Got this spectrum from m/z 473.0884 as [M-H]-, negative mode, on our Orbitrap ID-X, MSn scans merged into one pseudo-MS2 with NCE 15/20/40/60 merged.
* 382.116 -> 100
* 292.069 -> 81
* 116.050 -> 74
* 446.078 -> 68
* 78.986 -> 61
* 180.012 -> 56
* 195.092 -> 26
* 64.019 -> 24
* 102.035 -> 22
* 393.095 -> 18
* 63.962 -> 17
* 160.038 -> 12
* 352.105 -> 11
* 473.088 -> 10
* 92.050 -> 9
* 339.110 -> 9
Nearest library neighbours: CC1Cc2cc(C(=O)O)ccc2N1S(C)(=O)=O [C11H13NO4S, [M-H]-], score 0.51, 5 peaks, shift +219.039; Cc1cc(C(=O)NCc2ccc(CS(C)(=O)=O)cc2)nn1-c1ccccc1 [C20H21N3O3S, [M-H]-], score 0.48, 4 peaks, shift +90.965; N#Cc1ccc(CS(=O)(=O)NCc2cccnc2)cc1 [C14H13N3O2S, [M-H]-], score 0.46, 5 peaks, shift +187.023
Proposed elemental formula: C22H17F3N4O3S
Assigned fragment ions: 446.078 C21H15F3N3O3S-, 116.050 C8H6N-, 78.986 CH3O2S-
